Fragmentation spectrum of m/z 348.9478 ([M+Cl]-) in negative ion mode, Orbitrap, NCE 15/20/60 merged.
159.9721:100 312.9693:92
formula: C13H9Cl3N2O
neutral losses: ClH (hydrogen chloride) to 312.9693
smiles: O=C(Nc1ccc(Cl)cc1)Nc1ccc(Cl)c(Cl)c1
name: Triclocarban
